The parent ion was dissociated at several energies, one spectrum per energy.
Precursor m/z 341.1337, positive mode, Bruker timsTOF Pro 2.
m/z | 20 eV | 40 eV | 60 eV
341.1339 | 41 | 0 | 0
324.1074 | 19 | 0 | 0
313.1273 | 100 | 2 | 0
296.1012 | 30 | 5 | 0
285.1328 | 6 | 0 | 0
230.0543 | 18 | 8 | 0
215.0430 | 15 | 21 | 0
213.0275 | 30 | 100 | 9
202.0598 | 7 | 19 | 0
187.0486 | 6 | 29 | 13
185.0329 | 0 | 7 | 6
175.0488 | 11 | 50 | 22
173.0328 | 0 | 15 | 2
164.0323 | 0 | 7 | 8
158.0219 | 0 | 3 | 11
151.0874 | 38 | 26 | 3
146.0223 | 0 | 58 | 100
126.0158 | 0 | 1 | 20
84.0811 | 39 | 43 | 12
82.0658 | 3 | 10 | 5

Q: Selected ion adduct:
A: [M+H]+
Q: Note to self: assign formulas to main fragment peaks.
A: 324.1074 C14H13F3N5O+; 146.0223 C6H3F3N+; 84.0811 C5H10N+
Q: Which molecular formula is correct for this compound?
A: C14H15F3N6O
Q: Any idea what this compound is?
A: 1-{1-[5-(trifluoromethyl)pyridin-2-yl]-1H-1,2,3-triazole-4-carbonyl}piperidin-3-amine
Q: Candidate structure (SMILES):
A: NC1CCCN(C(=O)c2cn(-c3ccc(C(F)(F)F)cn3)nn2)C1
